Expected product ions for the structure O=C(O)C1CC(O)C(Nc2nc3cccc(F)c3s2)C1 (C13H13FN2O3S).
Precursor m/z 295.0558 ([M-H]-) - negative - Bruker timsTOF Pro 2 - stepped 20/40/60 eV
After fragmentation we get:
BEGIN PEAKS
127.040 | 26 [C6H7O3-]
135.036 | 20
147.003 | 23 [C7H3N2S-]
151.998 | 52 [C7H3FNS-]
166.001 | 140 [C7H3FN2S-]
167.009 | 738 [C7H4FN2S-]
251.066 | 62 [C12H12FN2OS-]
293.040 | 37
295.056 | 1000 [C13H12FN2O3S-]
END PEAKS
CCS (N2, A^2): 165.4
